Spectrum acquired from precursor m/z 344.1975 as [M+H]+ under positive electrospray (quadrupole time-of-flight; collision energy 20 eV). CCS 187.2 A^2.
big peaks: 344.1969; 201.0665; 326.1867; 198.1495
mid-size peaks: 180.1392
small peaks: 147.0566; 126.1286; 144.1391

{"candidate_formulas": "C19H25N3O3 (+1.8 ppm), C16H29ClF3NO (+3.6 ppm), C17H22FN7 (-5.4 ppm), C15H21N9O (+9.7 ppm), C9H29N9OS2 (-10.0 ppm); 40 CHNOPSFCl formulas within 10 ppm", "formula": "C19H25N3O3", "fragments": "326.1867 C19H24N3O2+; 201.0665 C11H9N2O2+; 198.1495 C11H20NO2+; 180.1392 C11H18NO+; 147.0566 C8H7N2O+; 126.1286 C8H16N+", "smiles": "CC(C)C1(O)CCN(C(=O)CCn2cnc3ccccc3c2=O)CC1"}
